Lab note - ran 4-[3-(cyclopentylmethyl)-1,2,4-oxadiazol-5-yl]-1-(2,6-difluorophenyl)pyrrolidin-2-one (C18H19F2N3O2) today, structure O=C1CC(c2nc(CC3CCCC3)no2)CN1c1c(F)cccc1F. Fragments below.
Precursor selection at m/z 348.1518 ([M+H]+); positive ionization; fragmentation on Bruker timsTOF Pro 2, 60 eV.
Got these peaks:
67.0541=11[C5H7+] 75.0229=8[C6H3+]
81.0701=8[C6H9+] 84.0812=8
95.0295=39[C6H4F+] 102.0340=10[C7H4N+]
120.0249=21[C7H3FN+] 125.1077=94[C7H13N2+]
126.0920=8 127.0355=9[C7H5F2+]
140.0310=100[C7H4F2N+] 142.0467=93[C7H6F2N+]
148.0310=10 148.0557=17[C9H7FN+]
168.0626=15[C9H8F2N+] 196.0567=12[C10H8F2NO+]
